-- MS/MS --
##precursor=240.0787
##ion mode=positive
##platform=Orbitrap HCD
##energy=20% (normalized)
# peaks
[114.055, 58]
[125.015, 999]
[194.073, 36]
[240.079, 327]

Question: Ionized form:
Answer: [M+H]+
Question: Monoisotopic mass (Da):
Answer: 239.0713
Question: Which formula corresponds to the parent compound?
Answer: C12H14ClNO2
Question: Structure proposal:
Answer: O=C(O)C1CCCN1Cc1ccc(Cl)cc1
